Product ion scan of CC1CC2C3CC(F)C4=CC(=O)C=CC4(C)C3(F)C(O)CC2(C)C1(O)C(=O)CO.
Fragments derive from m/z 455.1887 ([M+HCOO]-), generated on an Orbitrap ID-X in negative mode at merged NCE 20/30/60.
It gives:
44.9978[4], 147.0811[2] C10H11O-, 263.1067[3], 275.0703[5], 290.0940[10], 291.1020[3], 305.1174[31], 307.0968[3], 308.1044[9], 310.1001[14], 323.1277[7], 325.1234[6], 328.1105[5], 343.1337[5], 363.1402[6], 379.1715[100] C21H25F2O4-
